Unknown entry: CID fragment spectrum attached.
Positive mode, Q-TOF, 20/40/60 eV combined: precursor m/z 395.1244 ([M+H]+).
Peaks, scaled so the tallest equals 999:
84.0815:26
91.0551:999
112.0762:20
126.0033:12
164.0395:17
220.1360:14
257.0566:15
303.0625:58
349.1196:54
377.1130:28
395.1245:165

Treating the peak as [M+H]+ leaves a neutral of 395.1244 - 1.0073 = 394.1171 Da.
Mass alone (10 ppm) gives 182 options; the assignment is C16H21F3N2O4S, error -0.7 ppm, RDBE 6.
Fragment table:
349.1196 C15H20F3N2O2S+, loss of formic acid (or H2O + CO) (CH2O2)
303.0625 C9H14F3N2O4S+, loss of toluene (C7H8)
Structural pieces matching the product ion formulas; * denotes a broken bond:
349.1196 *C1CCN(S(=O)(=O)N(CCC(F)(F)F)Cc2ccccc2)CC1
303.0625 *N(CCC(F)(F)F)S(=O)(=O)N1CCC(C(=O)O)CC1
What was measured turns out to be O=C(O)C1CCN(S(=O)(=O)N(CCC(F)(F)F)Cc2ccccc2)CC1, i.e. C16H21F3N2O4S.
